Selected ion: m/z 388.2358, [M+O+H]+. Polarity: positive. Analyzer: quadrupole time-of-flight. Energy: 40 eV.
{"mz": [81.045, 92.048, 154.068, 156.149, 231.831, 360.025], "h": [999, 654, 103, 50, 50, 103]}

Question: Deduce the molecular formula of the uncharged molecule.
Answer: C20H29N5O2
Question: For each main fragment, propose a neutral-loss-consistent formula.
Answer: 92.048 C6H6N+; 81.045 C4H5N2+
Question: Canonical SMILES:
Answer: CC(=O)NCc1cc(OC2CCN(Cc3cnn(CC(C)C)c3)C2)ccn1
